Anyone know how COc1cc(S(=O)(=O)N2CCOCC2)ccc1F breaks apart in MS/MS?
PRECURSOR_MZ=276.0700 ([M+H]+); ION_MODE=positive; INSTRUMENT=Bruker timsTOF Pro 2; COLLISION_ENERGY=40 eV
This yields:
peak 74.0155 8 C6H2+ / peak 75.0243 25 / peak 77.0401 19 / peak 86.0608 44 C4H8NO+ / peak 87.0685 56 C4H9NO+ / peak 95.0303 100 C6H4F+ / peak 96.0389 14 / peak 97.0450 64 C6H6F+ / peak 110.0165 14 C6H3FO+ / peak 123.0360 5 C3H9NO2S+ / peak 125.0409 73 / peak 153.0482 16
Collision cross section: 155.2
